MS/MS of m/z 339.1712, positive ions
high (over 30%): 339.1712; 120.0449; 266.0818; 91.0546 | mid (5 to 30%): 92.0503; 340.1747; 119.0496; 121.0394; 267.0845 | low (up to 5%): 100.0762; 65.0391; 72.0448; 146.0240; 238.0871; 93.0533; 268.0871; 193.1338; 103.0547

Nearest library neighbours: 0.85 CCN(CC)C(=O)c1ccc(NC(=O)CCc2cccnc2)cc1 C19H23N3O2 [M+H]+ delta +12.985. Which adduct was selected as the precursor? [M+H]+. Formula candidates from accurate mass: C13H28ClN4O2P (+0.2 ppm), C17H23FN2O4 (-0.8 ppm), C20H22N2O3 (+2.6 ppm), C16H28ClFO4 (-6.2 ppm), C10H23ClF4N6 (+9.0 ppm); 45 CHNOPSFCl formulas within 10 ppm. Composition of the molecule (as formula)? C20H22N2O3. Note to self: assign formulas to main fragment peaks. 266.0818 C16H12NO3+; 120.0449 C7H6NO+; 119.0496 C8H7O+; 100.0762 C5H10NO+; 92.0503 C6H6N+; 91.0546 C7H7+; 72.0448 C3H6NO+; 65.0391 C5H5+. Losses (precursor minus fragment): C4H11N (diethylamine) to 266.0818. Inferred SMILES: CCN(CC)C(=O)c1ccc(NC(=O)C2Cc3ccccc3O2)cc1. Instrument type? Bruker timsTOF Pro 2. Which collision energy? stepped 20/40/60 eV. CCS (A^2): 191.8.
